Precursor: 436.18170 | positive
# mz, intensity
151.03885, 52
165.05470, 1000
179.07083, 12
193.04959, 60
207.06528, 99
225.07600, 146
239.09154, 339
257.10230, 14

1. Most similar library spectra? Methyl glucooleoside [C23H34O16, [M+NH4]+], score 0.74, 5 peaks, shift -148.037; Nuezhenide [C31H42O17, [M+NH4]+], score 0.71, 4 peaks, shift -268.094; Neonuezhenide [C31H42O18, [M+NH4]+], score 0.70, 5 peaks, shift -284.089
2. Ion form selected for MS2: [M+NH4]+
3. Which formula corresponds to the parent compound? C18H26O11
4. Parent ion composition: C18H30NO11+
5. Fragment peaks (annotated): 239.09154 C12H15O5+, 225.07600 C11H13O5+, 165.05470 C9H9O3+
6. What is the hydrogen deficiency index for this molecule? 6
7. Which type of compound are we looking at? Terpene glycosides
8. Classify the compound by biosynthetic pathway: Terpenoids; Monoterpenoids
9. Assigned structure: CC=C1C(OC2OC(CO)C(O)C(O)C2O)OC=C(C(=O)OC)C1CC(=O)OC
10. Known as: oleoside dimethyl ester
11. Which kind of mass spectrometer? Orbitrap ID-X
12. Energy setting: 20% (normalized)
